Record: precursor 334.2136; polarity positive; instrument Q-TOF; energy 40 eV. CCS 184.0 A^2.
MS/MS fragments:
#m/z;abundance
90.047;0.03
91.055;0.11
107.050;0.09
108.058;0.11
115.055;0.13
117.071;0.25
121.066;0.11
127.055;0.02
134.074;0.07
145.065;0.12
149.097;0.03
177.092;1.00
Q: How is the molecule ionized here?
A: [M+H]+
Q: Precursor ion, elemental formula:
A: C18H28N3O3+
Q: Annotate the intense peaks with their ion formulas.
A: 177.092 C11H13O2+; 145.065 C10H9O+; 117.071 C9H9+; 115.055 C9H7+; 91.055 C7H7+
Q: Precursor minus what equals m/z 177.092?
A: C7H15N3O
Q: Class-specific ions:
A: 121.066 = methoxybenzyl; 107.050 = hydroxybenzyl; 91.055 = benzyl/tropylium
Q: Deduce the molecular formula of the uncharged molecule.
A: C18H27N3O3
Q: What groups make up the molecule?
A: methoxy; tertiary amine; urea; benzene ring; piperazine
Q: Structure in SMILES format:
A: CN(C)C(=O)N1CCN(Cc2ccc(OC)c(OC3CC3)c2)CC1
